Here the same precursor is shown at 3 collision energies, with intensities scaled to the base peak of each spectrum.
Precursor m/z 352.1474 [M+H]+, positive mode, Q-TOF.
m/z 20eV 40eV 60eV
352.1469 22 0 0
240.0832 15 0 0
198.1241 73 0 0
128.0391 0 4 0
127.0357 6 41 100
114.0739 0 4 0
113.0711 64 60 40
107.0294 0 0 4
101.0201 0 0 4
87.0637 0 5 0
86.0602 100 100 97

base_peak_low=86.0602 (C4H8NO+); base_peak_high=127.0357 (C7H5F2+)
formula: C17H19F2N3O3
smiles: CC(C)c1nnc(C2COCCN2C(=O)Cc2ccc(F)cc2F)o1
